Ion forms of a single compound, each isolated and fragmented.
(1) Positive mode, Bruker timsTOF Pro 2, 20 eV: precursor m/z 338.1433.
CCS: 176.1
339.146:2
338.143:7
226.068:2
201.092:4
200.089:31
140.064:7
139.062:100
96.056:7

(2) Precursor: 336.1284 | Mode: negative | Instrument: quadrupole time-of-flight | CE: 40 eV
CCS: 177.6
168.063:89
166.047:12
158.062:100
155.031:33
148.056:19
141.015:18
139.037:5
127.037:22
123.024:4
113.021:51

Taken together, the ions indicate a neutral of 337.1360 from 338.1433 as [M+H]+; 337.1357 from 336.1284 as [M-H]-.
1. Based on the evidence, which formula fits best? C15H17F2N5O2
2. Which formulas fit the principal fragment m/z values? from the [M+H]+ precursor, 200.089 C10H12F2NO+; 139.062 C5H7N4O+; 96.056 C4H6N3+
3. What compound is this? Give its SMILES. Cn1ncnc1CNC(=O)N1CCOC(c2ccc(F)c(F)c2)C1
4. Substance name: 2-(3,4-difluorophenyl)-N-[(1-methyl-1H-1,2,4-triazol-5-yl)methyl]morpholine-4-carboxamide
